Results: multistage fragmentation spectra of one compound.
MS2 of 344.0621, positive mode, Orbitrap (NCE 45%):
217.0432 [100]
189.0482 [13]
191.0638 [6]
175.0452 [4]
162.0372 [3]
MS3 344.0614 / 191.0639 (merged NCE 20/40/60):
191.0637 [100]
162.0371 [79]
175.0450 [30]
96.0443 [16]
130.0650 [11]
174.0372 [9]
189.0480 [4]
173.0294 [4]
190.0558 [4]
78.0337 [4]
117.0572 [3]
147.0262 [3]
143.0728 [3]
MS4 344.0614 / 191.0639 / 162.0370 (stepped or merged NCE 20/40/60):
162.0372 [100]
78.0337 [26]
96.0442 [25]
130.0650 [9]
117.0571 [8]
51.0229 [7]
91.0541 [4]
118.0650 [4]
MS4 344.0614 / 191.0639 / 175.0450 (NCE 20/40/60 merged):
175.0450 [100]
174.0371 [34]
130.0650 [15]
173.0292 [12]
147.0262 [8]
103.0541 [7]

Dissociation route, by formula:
C17H15ClN3OS+, minus C7H4ClNO gives C10H11N2S+, minus CH3N gives C9H8NS+
C17H15ClN3OS+, minus C7H4ClNO gives C10H11N2S+, minus H2N gives C10H9NS+
1. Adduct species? [M+H]+
2. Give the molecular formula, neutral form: C17H14ClN3OS
3. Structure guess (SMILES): O=C(NCc1ccnc(-c2cccs2)c1)Nc1ccccc1Cl
